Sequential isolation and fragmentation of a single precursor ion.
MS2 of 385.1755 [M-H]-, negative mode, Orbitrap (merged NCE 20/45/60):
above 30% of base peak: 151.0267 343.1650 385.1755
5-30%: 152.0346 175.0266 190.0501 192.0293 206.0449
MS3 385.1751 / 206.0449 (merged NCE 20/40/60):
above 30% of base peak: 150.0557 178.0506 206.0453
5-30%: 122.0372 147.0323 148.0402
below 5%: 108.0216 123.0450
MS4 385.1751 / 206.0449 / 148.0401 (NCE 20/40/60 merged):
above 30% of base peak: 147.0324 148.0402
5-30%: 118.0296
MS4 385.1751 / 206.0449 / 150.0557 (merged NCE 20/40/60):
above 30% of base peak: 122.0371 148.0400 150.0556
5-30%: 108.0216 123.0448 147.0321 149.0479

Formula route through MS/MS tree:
C21H25N2O5-, minus C11H17NO gives C10H8NO4-, minus C2H2O2 gives C8H6NO2-
C21H25N2O5-, minus C11H17NO gives C10H8NO4-, minus C2O2 gives C8H8NO2-
1. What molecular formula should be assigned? C21H26N2O5
2. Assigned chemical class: Benzoxazinones
3. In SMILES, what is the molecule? COc1ccc(CC(C)(C)NCC(O)c2cc(O)cc3c2OCC(=O)N3)cc1
4. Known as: Olodaterol
